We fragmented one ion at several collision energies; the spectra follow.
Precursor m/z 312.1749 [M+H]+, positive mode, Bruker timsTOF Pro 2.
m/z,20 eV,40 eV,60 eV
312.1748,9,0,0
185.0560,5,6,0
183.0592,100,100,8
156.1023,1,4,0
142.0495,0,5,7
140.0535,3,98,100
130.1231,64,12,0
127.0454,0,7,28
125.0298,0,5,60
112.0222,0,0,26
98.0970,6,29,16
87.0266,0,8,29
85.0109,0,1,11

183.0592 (C8H11N2OS+) rules the low-energy spectrum, and 140.0535 (C7H10NS+) rules the high-energy one.
fragments: 183.0592 C8H11N2OS+, 140.0535 C7H10NS+, 130.1231 C7H16NO+, 127.0454 C6H9NS+, 125.0298 C6H7NS+, 112.0222 C5H6NS+, 98.0970 C6H12N+
formula: C15H25N3O2S
smiles: CCc1cnc(CCNC(=O)N2CCC(C)C(OC)C2)s1
name: N-[2-(5-ethyl-1,3-thiazol-2-yl)ethyl]-3-methoxy-4-methylpiperidine-1-carboxamide
